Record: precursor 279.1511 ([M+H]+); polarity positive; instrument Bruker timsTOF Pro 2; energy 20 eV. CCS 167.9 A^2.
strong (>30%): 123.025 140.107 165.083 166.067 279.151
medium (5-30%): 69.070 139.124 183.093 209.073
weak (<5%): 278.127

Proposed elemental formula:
C15H19FN2O2
Predicted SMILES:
C(CNC(=O)c1ccc(F)cc1)NC(=O)C(C)(C)C=C
